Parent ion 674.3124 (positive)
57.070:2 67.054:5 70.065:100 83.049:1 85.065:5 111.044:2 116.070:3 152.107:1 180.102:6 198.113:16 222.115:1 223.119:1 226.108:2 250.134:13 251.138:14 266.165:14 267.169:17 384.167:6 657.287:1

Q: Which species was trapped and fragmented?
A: [M+NH4]+
Q: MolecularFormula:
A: C30H44N2O14
Q: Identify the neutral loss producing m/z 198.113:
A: C20H32N2O11
Q: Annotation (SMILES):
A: O=C(OCOC(=O)C1CCCN1C(=O)CCCCC(=O)N1CCCC1C(=O)OCOC(=O)OC1CCOCC1)OC1CCOCC1
Q: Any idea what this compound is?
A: amyloid P-IN-1
Q: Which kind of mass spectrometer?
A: Orbitrap ID-X, MSn scans merged into one pseudo-MS2
Q: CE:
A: merged NCE 15/20/40/60
